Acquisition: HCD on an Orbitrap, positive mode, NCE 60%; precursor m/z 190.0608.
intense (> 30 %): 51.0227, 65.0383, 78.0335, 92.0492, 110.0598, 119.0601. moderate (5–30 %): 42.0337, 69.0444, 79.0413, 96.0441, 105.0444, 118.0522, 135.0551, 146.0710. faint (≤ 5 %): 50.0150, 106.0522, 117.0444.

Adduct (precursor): [M+H]+. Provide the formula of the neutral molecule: C9H7N3O2. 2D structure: O=C(O)c1ccc(-n2ccnc2)cn1.
